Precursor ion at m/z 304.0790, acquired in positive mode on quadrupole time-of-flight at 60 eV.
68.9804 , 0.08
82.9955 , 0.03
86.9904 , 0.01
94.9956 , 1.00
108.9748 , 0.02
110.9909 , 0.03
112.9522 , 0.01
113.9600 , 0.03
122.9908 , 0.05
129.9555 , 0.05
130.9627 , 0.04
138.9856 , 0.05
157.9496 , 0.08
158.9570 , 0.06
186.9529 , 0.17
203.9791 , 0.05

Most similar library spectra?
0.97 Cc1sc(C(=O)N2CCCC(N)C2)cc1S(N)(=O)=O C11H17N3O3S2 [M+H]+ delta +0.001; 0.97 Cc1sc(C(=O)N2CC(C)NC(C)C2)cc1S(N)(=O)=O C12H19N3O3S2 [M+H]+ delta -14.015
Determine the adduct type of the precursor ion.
[M+H]+
Deduce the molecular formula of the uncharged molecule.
C11H17N3O3S2
Main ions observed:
203.9791 C6H6NO3S2+; 186.9529 C6H3O3S2+; 158.9570 C5H3O2S2+; 130.9627 C4H3OS2+; 122.9908 C6H3OS+; 94.9956 C5H3S+
Connectivity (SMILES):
Cc1sc(C(=O)N(C)C2CCNC2)cc1S(N)(=O)=O
